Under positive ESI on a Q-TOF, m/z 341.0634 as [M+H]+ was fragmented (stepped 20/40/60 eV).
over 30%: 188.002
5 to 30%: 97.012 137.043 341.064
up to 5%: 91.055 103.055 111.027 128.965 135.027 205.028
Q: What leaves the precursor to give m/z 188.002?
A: C8H11NS
Q: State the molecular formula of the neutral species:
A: C14H16N2O4S2
Q: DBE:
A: 8
Q: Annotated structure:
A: Cc1oc(S(N)(=O)=O)cc1C(=O)N1CCc2sccc2C1C
